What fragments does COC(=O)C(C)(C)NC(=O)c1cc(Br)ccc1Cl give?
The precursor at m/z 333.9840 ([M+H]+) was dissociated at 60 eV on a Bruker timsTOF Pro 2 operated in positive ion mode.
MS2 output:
190.9083 | 100
188.9110 | 61
218.9054 | 33
109.9927 | 29
216.9081 | 26
154.9318 | 18
108.9843 | 17
75.0228 | 7
152.9356 | 5
CCS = 161.2
